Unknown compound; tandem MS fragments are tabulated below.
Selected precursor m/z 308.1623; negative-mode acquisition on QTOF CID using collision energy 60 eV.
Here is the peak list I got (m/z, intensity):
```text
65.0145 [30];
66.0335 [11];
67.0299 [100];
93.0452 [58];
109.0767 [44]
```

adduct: [M-H]-
formula: C15H23N3O4
smiles: CC(C)n1ccc(C(=O)NCC2(CC(=O)O)CCOCC2)n1
name: 2-[4-({[1-(propan-2-yl)-1H-pyrazol-3-yl]formamido}methyl)oxan-4-yl]acetic acid
